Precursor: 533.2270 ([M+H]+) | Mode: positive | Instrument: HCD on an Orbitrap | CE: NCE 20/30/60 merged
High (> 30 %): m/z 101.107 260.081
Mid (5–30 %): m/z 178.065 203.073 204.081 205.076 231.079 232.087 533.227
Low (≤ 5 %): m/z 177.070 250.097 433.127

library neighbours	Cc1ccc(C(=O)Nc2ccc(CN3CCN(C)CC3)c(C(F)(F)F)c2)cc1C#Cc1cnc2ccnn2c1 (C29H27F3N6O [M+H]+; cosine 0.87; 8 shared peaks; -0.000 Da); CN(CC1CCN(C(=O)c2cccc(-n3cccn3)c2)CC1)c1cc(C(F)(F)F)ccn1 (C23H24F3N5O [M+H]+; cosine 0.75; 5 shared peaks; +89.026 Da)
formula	C29H27F3N6O
fragments	260.081 C16H10N3O+; 232.087 C15H10N3+; 101.107 C5H13N2+
rdbe	18
smiles	Cc1ccc(C(=O)Nc2ccc(CN3CCN(C)CC3)c(C(F)(F)F)c2)cc1C#Cc1cnc2[nH]ncc2c1
